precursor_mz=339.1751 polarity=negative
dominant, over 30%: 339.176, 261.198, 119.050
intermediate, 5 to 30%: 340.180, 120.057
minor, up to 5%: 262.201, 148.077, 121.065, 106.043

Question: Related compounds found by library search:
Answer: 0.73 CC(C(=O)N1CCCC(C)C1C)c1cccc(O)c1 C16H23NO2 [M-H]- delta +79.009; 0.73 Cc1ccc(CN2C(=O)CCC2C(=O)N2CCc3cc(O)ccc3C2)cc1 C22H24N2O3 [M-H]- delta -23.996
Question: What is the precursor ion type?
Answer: [M-H]-
Question: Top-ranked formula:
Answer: C17H28N2O3S
Question: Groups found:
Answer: phenol; tertiary amine; sulfonamide; benzene ring; piperidine
Question: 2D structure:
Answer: CCN(CC1CCCN(S(C)(=O)=O)C1)C(C)c1cccc(O)c1
Question: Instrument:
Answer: Bruker timsTOF Pro 2
Question: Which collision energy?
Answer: stepped 20/40/60 eV
Question: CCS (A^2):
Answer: 189.6
